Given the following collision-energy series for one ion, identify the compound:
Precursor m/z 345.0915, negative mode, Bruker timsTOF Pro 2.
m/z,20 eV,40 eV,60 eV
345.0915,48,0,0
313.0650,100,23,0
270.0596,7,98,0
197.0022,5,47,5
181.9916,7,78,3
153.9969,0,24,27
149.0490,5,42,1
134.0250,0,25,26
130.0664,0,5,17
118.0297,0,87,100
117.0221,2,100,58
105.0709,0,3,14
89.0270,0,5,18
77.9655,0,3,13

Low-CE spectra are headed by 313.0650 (C16H13N2O3S-); high-CE spectra are headed by 118.0297 (C7H4NO-).
ADDUCT	[M-H]-
FORMULA	C17H18N2O4S
SMILES	COC(=O)Nc1ccc(S(=O)(=O)NCC2Cc3ccccc32)cc1
